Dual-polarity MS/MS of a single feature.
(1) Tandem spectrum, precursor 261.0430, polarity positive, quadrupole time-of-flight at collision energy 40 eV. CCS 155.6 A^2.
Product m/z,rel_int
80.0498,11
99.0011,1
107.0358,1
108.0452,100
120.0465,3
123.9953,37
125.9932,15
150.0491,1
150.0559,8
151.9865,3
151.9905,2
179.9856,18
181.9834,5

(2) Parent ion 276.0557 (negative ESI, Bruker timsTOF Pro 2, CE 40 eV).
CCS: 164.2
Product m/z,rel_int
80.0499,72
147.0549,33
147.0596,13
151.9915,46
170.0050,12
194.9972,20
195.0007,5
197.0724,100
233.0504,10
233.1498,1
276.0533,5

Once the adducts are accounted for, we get 277.0623 from 261.0430 as [M+H-NH3]+, 277.0630 from 276.0557 as [M-H]-.
{"formula": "C13H12ClN3O2", "fragments": "from the [M+H-NH3]+ precursor, 179.9856 C8H3ClNO2+; 123.9953 C6H3ClN+; 108.0452 C6H6NO+; 80.0498 C5H6N+", "name": "N-(3-carbamoyl-4-chlorophenyl)-1-methyl-1H-pyrrole-2-carboxamide", "smiles": "Cn1cccc1C(=O)Nc1ccc(Cl)c(C(N)=O)c1"}
